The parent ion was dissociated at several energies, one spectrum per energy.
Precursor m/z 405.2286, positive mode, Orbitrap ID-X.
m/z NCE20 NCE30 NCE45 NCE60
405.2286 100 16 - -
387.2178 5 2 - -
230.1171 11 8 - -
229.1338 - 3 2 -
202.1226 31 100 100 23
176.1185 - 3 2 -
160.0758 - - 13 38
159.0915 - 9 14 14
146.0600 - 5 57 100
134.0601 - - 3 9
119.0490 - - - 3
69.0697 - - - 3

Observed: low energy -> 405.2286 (C24H29N4O2+) base peak; high energy -> 146.0600 (C9H8NO+) base peak.
What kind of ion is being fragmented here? [M+H]+. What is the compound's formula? C24H28N4O2. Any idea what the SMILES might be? CC(C)CC(C(=O)NCCCc1nc2ccccc2[nH]1)N1Cc2ccccc2C1=O.
